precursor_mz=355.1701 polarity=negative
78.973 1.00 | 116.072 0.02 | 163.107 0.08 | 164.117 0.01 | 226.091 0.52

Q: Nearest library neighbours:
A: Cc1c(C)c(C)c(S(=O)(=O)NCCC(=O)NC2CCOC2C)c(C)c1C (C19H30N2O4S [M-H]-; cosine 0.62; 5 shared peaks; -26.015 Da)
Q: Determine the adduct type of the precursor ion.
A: [M-H]-
Q: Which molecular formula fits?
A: C17H28N2O4S
Q: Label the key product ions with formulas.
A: 226.091 C11H16NO2S-; 78.973 HNO2S-
Q: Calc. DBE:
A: 5
Q: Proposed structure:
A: Cc1c(C)c(C)c(S(=O)(=O)NCCC(=O)NCCCO)c(C)c1C
Q: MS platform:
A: Bruker timsTOF Pro 2
Q: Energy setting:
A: 60 eV
Q: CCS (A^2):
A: 188.0
